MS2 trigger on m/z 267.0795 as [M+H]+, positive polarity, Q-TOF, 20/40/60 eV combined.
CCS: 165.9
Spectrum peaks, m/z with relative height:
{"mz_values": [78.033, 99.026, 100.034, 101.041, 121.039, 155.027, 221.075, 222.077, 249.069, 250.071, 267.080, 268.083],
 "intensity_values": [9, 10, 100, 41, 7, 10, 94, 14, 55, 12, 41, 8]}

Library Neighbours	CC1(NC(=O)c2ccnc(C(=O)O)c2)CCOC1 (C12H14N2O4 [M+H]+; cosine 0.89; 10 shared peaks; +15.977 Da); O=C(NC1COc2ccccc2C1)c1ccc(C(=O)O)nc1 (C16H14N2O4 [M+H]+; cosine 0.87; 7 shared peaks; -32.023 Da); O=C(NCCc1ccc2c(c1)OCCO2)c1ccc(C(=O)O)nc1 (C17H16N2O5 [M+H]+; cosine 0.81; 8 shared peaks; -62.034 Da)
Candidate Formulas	C11H16ClFO4 (+0.4 ppm), C12H14N2O3S (-1.1 ppm), C13H7FN6 (+2.3 ppm), C12H11FN2O4 (+7.3 ppm), C9H16Cl2N4O (+7.9 ppm); 31 CHNOPSFCl formulas within 10 ppm
Formula	C12H14N2O3S
Fragments	249.069 C12H13N2O2S+, 221.075 C11H13N2OS+, 101.041 C5H9S+, 100.034 C5H8S+, 99.026 C5H7S+
Smiles	O=C(NCC1CCCS1)c1ccc(C(=O)O)nc1
